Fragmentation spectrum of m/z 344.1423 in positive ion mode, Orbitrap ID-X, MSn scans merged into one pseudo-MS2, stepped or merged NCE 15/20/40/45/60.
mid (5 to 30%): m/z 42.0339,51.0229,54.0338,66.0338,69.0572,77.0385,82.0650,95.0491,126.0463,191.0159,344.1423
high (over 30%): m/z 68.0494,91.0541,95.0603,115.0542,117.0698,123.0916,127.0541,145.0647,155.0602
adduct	[M+H]+
neutral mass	343.1354
candidate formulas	C18H21N3O2S (-1.2 ppm), C11H24ClFN5O2P (+2.9 ppm), C13H24F3N3S2 (-3.9 ppm), C15H22FN3O3S (-4.6 ppm); 28 CHNOPSFCl formulas within 5 ppm
formula	C18H21N3O2S
fragments	191.0159 C10H7O2S+; 127.0541 C10H7+; 126.0463 C10H6+; 123.0916 C7H11N2+; 95.0603 C5H7N2+; 77.0385 C6H5+; 66.0338 C4H4N+; 42.0339 C2H4N+
diagnostic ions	77.0385 = phenyl
smiles	CCn1cc(CN(C)S(=O)(=O)c2ccc3ccccc3c2)c(C)n1
